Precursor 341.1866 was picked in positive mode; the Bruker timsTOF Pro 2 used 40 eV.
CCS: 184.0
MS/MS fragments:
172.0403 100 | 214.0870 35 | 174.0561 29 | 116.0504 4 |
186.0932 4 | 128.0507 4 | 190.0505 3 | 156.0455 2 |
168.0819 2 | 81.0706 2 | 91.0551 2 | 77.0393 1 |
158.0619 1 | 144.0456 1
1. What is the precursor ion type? [M+H]+
2. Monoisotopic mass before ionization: 340.1787
3. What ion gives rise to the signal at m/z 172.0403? C10H6NO2+
4. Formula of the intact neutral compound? C20H24N2O3
5. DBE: 10
6. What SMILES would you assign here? c1(C(=O)N2CCC23CCOCC3)cc2ccccc2nc1OCCC
